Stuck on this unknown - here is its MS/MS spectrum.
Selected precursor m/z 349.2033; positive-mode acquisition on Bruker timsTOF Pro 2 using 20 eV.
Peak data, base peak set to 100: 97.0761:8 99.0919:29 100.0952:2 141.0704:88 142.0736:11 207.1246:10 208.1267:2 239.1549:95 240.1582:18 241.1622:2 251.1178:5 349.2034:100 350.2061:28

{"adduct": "[M+H]+", "precursor_ion": "C21H25N4O+", "formula": "C21H24N4O", "rdbe": "12", "smiles": "c1ccc2c(CN3CCN(Cc4nnc(C5CC5)o4)CC3)cccc2c1"}
